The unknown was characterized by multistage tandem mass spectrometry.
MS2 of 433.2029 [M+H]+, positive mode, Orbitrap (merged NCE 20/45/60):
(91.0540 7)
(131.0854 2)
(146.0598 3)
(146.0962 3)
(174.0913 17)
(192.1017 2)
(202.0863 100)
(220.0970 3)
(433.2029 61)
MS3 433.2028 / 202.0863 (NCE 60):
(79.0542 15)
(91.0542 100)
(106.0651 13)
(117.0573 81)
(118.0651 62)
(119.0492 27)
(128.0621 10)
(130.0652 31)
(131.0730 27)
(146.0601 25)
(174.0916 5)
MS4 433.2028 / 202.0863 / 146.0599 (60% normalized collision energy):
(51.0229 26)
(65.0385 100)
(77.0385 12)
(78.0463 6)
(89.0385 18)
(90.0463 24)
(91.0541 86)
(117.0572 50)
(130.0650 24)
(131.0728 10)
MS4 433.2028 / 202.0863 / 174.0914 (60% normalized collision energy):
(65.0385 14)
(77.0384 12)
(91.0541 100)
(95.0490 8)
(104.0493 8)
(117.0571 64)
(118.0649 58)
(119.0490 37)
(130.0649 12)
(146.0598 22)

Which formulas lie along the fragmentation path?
C25H26FN4O2+, minus C13H14FN3 gives C12H12NO2+, minus C3H4O gives C9H8NO+
C25H26FN4O2+, minus C13H14FN3 gives C12H12NO2+, minus CO gives C11H12NO+
Formula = C25H25FN4O2
Smiles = Cc1ccc(C(=O)N2CCCn3nc(-c4ccc(F)cc4)cc3C2)cc1N1CCCC1=O
